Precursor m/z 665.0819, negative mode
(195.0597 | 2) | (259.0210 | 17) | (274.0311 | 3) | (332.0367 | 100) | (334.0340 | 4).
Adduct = [2M-H]-
Neutral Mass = 333.0438
Formula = C13H16ClNO5S
Rdbe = 6
Name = 2-[5-chloro-2-(cyclobutylmethoxy)benzenesulfonamido]acetic acid
Smiles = O=C(O)CNS(=O)(=O)c1cc(Cl)ccc1OCC1CCC1
Instrument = Bruker timsTOF Pro 2
Collision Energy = 40 eV
Ccs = 235.2
